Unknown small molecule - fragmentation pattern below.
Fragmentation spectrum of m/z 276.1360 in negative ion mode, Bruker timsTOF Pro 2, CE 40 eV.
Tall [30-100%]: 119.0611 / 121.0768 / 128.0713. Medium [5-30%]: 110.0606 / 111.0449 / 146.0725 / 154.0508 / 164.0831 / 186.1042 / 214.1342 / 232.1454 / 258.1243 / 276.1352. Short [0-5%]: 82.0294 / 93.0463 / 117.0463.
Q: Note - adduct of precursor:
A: [M-H]-
Q: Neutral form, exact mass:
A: 277.1426
Q: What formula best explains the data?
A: C14H19N3O3
Q: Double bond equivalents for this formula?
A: 7
Q: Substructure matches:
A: carboxylic acid; amide; pyrazole
Q: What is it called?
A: 3-(4,5,6,7-tetrahydro-1H-indazole-3-amido)cyclopentane-1-carboxylic acid
Q: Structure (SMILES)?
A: C1C(NC(=O)c2n[nH]c3c2CCCC3)CCC1C(=O)O
